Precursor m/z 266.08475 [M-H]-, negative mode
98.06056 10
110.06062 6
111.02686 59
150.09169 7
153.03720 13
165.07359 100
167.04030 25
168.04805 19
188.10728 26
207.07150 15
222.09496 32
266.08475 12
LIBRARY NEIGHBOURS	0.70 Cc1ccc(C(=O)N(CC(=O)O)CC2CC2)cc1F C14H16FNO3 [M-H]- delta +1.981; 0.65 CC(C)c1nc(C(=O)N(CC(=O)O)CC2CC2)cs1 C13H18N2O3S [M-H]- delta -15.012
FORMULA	C13H17NO3S
FRAGMENTS	222.09496 C12H16NOS-; 207.07150 C11H13NOS-; 168.04805 C8H10NOS-; 167.04030 C8H9NOS-; 111.02686 C6H7S-
GROUPS	carboxylic acid, amide, thiophene
SMILES	Cc1cc(C(=O)N(CC(=O)O)CC2CC2)c(C)s1
INSTRUMENT	Orbitrap ID-X
COLLISION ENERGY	NCE 30
